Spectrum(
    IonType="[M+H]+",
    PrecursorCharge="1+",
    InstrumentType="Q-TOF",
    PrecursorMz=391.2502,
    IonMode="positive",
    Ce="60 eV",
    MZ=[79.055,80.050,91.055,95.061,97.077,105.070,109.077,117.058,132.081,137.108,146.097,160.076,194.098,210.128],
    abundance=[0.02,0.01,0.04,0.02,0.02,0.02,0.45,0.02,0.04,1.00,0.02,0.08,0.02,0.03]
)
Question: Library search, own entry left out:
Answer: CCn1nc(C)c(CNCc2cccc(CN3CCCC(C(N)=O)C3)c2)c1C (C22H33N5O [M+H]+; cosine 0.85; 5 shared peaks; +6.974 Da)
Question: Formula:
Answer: C24H30N4O
Question: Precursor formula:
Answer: C24H31N4O+
Question: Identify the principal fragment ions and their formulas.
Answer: 210.128 C15H16N+; 160.076 C10H10NO+; 137.108 C8H13N2+; 132.081 C9H10N+; 109.077 C6H9N2+; 91.055 C7H7+
Question: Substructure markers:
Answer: 91.055 = benzyl/tropylium
Question: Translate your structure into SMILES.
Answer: Cc1ccc(C)c(NC(=O)C(NCCCn2nc(C)cc2C)c2ccccc2)c1
